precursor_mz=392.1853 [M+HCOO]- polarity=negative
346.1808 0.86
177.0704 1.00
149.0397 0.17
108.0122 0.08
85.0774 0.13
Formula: C15H29N3O4S. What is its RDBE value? 3. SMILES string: CCS(=O)(=O)N1CCN(C(=O)NC2CC(C)(C)OC2(C)C)CC1. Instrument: Bruker timsTOF Pro 2. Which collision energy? stepped 20/40/60 eV. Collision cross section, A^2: 194.4.
